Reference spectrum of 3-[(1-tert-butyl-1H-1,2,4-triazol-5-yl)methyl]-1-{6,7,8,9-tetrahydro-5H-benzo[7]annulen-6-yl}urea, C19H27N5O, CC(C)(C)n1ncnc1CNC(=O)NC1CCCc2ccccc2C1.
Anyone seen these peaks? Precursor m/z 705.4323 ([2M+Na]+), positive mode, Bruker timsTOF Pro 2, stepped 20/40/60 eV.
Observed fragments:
large: 364.211
medium: 308.149
